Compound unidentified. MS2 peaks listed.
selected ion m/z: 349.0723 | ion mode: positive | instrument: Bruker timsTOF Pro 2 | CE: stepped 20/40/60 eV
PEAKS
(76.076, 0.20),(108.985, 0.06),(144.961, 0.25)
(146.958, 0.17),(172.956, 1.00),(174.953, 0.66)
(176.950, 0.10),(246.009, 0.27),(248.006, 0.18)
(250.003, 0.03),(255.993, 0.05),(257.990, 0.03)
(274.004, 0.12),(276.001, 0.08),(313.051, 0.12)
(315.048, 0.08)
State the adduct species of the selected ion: [M+H]+
Loss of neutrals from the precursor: H4O2 (two waters) to 313.051
What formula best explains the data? C14H18Cl2N2O4
Which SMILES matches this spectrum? CC(O)CNC(=O)C(NC(=O)c1cc(Cl)ccc1Cl)C(C)O
